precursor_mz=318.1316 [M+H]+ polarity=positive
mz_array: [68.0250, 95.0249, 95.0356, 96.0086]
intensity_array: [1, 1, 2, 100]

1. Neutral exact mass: 317.1236
2. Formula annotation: C13H15N7O3
3. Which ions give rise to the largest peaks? 96.0086 C4H2NO2+
4. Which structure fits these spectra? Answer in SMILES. CC(C)CC(NC(=O)c1ccon1)c1nc(-c2nnc[nH]2)no1
5. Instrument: Bruker timsTOF Pro 2
6. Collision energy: 60 eV
7. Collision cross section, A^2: 184.0
